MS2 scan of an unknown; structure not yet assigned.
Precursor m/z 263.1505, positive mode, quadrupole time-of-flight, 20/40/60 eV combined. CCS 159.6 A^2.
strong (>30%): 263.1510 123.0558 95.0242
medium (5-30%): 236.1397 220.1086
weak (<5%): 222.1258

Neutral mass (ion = [M+H-CH3OH]+): 263.1505 + 31.0189 = 294.1694 Da.
Candidate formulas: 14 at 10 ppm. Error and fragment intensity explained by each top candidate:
C14H22N4O3 +0.8 ppm, 99%
C9H23ClN8O +3.8 ppm, 99%
C8H23N8O2P +4.4 ppm, 99%
Rather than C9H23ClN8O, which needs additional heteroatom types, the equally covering C14H22N4O3 is selected (+0.8 ppm, RDBE 6).
Annotated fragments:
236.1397 C12H18N3O2+, loss of hydrogen cyanide (CHN)
220.1086 C11H14N3O2+, loss of C2H5N
123.0558 C6H7N2O+, loss of C7H12N2O
95.0242 C4H3N2O+, loss of C9H16N2O
Substructures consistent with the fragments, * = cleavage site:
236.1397 *C1(COC)CCCN1C(=O)c1cnn(CC)c1
123.0558 *C(=O)c1cnn(CC)c1
95.0242 *C(=O)c1cnn(*)c1
In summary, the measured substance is COCC1(C(=O)NC)CCCN1C(=O)c1cnn(CC)c1, of composition C14H22N4O3.
